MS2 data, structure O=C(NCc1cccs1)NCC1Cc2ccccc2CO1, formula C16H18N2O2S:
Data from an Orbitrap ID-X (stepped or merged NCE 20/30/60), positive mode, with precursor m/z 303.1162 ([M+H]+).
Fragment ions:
High (30-100%): 146.096 [C10H12N+] 164.107 [C10H14NO+]. Mid (5-30%): 97.010 [C5H5S+] 105.070 [C8H9+] 117.070 [C9H9+] 119.085 [C9H11+] 147.080 [C10H11O+].
